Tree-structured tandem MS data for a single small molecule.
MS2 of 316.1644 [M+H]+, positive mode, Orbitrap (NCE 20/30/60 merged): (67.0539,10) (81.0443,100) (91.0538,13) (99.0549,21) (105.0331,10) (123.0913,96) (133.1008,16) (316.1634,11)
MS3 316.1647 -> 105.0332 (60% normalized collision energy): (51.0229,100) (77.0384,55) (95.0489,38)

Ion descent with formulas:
C17H22N3O3+ -(C10H17N3O2)-> C7H5O+
- Give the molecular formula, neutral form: C17H21N3O3
- SMILES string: CC(C)n1ccc(CN2CCOc3ccccc3C2C(=O)O)n1
- Exam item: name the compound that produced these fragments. 4-{[1-(propan-2-yl)-1H-pyrazol-3-yl]methyl}-2,3,4,5-tetrahydro-1,4-benzoxazepine-5-carboxylic acid
